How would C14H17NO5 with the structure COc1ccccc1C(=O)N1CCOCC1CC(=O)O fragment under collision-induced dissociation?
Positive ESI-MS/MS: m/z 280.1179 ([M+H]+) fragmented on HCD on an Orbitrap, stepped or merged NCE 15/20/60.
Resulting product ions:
strong (>30%): 135.044
medium (5-30%): 79.054 95.049 280.118
weak (<5%): 77.038 92.025
